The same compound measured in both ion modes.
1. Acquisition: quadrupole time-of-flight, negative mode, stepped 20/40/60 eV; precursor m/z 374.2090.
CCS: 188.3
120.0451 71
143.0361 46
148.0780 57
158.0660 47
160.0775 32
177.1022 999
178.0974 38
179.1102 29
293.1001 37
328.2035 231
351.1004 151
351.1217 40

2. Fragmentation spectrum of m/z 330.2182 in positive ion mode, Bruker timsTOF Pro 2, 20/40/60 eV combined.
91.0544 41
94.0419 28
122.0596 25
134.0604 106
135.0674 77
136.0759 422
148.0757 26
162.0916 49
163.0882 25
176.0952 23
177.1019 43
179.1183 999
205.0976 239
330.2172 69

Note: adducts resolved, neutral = 329.2108 from 374.2090 as [M+HCOO]-; 329.2109 from 330.2182 as [M+H]+.
1. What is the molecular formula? C19H27N3O2
2. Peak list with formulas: from the [M+H]+ precursor, 205.0976 C11H13N2O2+, 179.1183 C10H15N2O+, 136.0759 C8H10NO+, 135.0674 C8H9NO+, 134.0604 C8H8NO+
3. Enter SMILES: N(CC1(C2CC2)CCC1)C(=O)N1CCN(c2cccc(O)c2)CC1
